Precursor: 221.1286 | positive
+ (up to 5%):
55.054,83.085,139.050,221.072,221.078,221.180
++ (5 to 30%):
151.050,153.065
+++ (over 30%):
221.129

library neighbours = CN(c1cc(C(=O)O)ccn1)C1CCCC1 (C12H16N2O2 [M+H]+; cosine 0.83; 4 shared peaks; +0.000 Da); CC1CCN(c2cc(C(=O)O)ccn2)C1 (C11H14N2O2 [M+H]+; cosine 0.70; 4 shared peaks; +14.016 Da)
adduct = [M+H]+
candidate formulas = C12H16N2O2 (+0.7 ppm), C9H17FN2O3 (-4.5 ppm), C7H17ClN6 (+4.5 ppm)
formula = C12H16N2O2
name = 2-(2-ethylpyrrolidin-1-yl)pyridine-4-carboxylic acid
smiles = n1ccc(C(=O)O)cc1N1CCCC1CC
instrument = Orbitrap ID-X
collision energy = NCE 20
